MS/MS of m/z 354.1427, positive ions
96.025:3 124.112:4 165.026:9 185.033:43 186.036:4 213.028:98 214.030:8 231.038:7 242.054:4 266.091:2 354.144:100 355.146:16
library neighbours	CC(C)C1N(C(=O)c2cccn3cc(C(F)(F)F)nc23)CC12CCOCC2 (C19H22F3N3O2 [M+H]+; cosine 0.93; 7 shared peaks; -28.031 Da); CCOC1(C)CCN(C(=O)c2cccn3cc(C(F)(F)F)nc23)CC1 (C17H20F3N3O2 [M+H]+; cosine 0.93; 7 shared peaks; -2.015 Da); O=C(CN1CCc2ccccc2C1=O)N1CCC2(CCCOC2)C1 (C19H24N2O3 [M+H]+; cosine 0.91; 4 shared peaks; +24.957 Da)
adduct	[M+H]+
neutral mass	353.1351
formula	C17H18F3N3O2
fragments	213.028 C9H4F3N2O+; 185.033 C8H4F3N2+; 165.026 C8H3F2N2+
rdbe	9
smiles	CC1(C)CN(C(=O)c2cccn3cc(C(F)(F)F)nc23)C2COCC21
instrument	Bruker timsTOF Pro 2
collision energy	20/40/60 eV combined
ccs	178.1
